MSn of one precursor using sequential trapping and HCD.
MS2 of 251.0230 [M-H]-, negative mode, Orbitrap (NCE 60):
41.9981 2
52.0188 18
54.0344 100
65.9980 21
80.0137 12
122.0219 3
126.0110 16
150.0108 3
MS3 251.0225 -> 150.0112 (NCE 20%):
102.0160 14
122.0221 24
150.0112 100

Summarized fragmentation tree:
C11H8ClN2O3- -(C3H3NO3)-> C8H5ClN-
Question: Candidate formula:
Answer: C11H9ClN2O3
Question: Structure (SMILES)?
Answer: c1(N2N=C(CC(=O)O)CC2=O)cccc(Cl)c1
